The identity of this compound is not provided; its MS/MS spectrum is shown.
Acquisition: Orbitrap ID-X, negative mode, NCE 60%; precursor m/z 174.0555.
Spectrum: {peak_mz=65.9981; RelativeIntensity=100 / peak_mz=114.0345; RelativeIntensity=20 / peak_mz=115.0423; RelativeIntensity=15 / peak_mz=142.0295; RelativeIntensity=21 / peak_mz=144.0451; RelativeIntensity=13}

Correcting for [M-H]-, the parent compound comes out at 174.0555 + 1.0073 = 175.0628 Da.
How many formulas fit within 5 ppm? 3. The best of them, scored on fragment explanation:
C5H10ClN5 +1.7 ppm, 0%
C10H9NO2 -3.2 ppm, 100%
C5H9F4NO +4.3 ppm, 0%
The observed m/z 142.0295 matches C9H4NO-, which is contained in C10H9NO2 and absent from C5H10ClN5.
Final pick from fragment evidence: C10H9NO2, at -3.2 ppm, RDBE 7.
How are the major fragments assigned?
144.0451 C9H6NO-, loss of formaldehyde (CH2O)
142.0295 C9H4NO-, loss of methanol (CH4O)
115.0423 C8H5N-, loss of C2H3O2
114.0345 C8H4N-, loss of C2H4O2
Annotated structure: Methyl indole-3-carboxylate (C10H9NO2), O=C(OC)c1c[nH]c2ccccc12
State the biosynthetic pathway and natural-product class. Alkaloids / Tryptophan alkaloids
Which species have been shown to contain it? Aristolochia kaempferi, Aristolochia cucurbitifolia
